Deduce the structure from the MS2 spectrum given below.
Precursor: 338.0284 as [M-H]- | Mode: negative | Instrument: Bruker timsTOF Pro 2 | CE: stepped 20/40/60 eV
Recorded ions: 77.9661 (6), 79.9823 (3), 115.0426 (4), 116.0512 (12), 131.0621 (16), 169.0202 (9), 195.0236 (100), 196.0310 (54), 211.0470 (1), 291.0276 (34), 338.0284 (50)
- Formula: C13H13N3O4S2
- Output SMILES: c12cc(S(N)(=O)=O)ccc1N(Cc1csc([N+](=O)[O-])c1)CC2
